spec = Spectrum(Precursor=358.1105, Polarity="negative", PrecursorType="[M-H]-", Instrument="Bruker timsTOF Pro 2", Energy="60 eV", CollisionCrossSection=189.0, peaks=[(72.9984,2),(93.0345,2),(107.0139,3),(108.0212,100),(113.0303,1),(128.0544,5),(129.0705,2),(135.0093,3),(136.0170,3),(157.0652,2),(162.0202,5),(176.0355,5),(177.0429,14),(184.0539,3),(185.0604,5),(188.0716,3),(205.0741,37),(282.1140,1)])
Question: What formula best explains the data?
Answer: C19H21NO4S
Question: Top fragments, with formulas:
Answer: 205.0741 C11H11NO3-, 177.0429 C9H7NO3-, 108.0212 C6H4O2-
Question: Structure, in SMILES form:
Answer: CC1(C)CN(C(=O)c2cc(Oc3ccccc3)ccc2O)CCS1=O
Question: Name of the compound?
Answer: 4-(2-hydroxy-5-phenoxybenzoyl)-2,2-dimethyl-1lambda4-thiomorpholin-1-one
